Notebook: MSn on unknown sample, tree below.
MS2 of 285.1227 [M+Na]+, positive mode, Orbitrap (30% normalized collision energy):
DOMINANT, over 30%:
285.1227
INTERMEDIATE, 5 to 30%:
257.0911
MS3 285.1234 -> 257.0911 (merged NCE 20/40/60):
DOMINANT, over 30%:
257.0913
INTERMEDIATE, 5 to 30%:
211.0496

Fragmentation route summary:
C12H23NaO4P+ -(C2H4)-> C10H19NaO4P+
- Molecular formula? C12H23O4P
- Report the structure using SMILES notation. CCOP(=O)(CC(=O)C1CCCCC1)OCC
